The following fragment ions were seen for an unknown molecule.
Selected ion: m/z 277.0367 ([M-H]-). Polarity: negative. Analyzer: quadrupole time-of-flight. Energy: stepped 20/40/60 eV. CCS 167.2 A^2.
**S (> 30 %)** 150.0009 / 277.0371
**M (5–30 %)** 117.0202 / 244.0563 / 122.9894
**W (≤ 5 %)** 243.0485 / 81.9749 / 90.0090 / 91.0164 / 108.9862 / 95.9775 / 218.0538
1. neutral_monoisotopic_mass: 278.0438
2. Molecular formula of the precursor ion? C12H7F2N4S-
3. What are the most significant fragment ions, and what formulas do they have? 150.0009 C5H2N4S-; 117.0202 C5HN4-
4. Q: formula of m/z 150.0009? C5H2N4S-
5. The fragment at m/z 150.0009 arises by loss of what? C7H5F2
6. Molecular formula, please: C12H8F2N4S
7. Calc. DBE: 10
8. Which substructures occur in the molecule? thioether; benzene ring; imidazole; pyrimidine; aryl fluoride
9. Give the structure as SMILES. c1nc(SCc2cc(F)cc(F)c2)c2nc[nH]c2n1
